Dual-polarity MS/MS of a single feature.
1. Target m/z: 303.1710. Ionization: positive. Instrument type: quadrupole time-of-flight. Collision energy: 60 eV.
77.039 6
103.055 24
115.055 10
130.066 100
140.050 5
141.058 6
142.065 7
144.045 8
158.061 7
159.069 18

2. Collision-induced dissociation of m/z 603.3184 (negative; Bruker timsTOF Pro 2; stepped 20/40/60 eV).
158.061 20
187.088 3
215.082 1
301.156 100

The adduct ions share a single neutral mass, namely 302.1637 from 303.1710 as [M+H]+, 302.1628 from 603.3184 as [2M-H]-.
{"formula": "C17H22N2O3", "fragments": "from the [M+H]+ precursor, 159.069 C10H9NO+, 158.061 C10H8NO+, 144.045 C9H6NO+, 142.065 C10H8N+, 130.066 C9H8N+", "smiles": "Cc1c(C(=O)NCC(C)(O)C(C)C)c2ccccc2[nH]c1=O", "name": "N-(2-hydroxy-2,3-dimethylbutyl)-3-methyl-2-oxo-1,2-dihydroquinoline-4-carboxamide"}
